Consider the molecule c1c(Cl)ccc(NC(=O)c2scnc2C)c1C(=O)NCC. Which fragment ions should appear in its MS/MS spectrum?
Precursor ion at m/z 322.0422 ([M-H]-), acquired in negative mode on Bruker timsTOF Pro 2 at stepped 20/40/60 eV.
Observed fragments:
MZ 70.996, ab 15
MZ 98.007, ab 11
MZ 151.991, ab 16
MZ 194.997, ab 21
MZ 223.028, ab 100
MZ 322.042, ab 69
CCS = 171.0
